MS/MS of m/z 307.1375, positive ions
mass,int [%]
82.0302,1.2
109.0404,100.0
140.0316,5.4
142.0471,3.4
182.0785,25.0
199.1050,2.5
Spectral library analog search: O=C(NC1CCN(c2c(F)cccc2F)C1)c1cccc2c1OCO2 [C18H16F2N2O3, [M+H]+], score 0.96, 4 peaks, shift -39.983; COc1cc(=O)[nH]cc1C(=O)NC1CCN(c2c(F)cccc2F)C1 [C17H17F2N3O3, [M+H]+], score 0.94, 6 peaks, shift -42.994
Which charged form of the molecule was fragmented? [M+H]+
Which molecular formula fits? C15H16F2N4O
The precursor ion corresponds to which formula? C15H17F2N4O+
MS2 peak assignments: 182.0785 C10H10F2N+; 142.0471 C7H6F2N+; 140.0316 C7H4F2N+; 109.0404 C5H5N2O+
Annotation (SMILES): Cc1[nH]ncc1C(=O)NC1CCN(c2ccc(F)cc2F)C1
MS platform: Bruker timsTOF Pro 2
Energy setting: 40 eV
Collision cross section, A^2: 169.5
